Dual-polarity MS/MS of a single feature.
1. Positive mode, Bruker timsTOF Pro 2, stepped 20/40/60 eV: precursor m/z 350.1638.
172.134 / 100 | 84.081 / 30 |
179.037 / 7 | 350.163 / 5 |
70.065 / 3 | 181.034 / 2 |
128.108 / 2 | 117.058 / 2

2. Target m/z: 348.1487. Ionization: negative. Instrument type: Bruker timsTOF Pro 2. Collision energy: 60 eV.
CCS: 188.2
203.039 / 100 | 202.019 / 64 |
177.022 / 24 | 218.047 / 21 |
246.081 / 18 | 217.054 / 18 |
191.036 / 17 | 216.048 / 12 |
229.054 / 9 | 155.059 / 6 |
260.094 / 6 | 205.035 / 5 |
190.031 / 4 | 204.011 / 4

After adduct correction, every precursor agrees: 349.1565 from 350.1638 as [M+H]+; 349.1560 from 348.1487 as [M-H]-.
{"formula": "C18H24ClN3O2", "fragments": "from the [M-H]- precursor, 246.081 C13H13ClN3-; 218.047 C11H9ClN3-; 203.039 C11H8ClN2-; 202.019 C10H5ClN3-; 177.022 C9H6ClN2-", "smiles": "CCOCC(O)CN1CCCC1c1nc(-c2ccc(Cl)cc2)c[nH]1", "name": "1-{2-[4-(4-chlorophenyl)-1H-imidazol-2-yl]pyrrolidin-1-yl}-3-ethoxypropan-2-ol"}
